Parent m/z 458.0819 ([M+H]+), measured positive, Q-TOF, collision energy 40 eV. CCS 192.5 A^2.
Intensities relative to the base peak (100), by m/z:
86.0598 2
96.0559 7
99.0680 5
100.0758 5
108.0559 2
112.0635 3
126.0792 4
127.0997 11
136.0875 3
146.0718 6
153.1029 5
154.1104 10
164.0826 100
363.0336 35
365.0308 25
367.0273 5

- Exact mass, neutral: 457.0742
- Elemental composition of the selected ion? C18H22Cl2N5O3S+
- Annotate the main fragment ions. 363.0336 C14H17Cl2N2O3S+, 164.0826 C8H10N3O+, 146.0718 C8H8N3+, 100.0758 C5H10NO+, 96.0559 C4H6N3+
- Fragment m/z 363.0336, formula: C14H17Cl2N2O3S+
- Mass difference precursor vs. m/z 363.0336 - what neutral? C4H5N3
- Formula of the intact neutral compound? C18H21Cl2N5O3S
- Total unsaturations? 10
- Structural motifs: amide; sulfonamide; benzene ring; piperazine; pyrimidine; aryl chloride
- Which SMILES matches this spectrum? O=S(=O)(c1c(Cl)cccc1Cl)N1CCN(C(=O)CCCNc2ncccn2)CC1
